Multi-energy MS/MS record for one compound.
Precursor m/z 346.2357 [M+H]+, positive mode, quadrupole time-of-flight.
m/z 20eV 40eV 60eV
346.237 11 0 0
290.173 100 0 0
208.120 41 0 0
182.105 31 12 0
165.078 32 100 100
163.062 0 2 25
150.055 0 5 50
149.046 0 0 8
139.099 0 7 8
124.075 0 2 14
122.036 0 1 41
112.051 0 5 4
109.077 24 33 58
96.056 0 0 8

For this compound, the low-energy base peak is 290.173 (C13H20N7O+) and the high-energy base peak is 165.078 (C7H9N4O+).
1. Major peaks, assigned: 290.173 C13H20N7O+; 208.120 C9H14N5O+; 182.105 C7H12N5O+; 165.078 C7H9N4O+; 163.062 C7H7N4O+; 122.036 C5H4N3O+; 109.077 C6H9N2+
2. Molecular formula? C17H27N7O
3. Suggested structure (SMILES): CC(NC(=O)Nc1cnc(N(C)C)nc1)c1cn(C(C)(C)C)nc1C
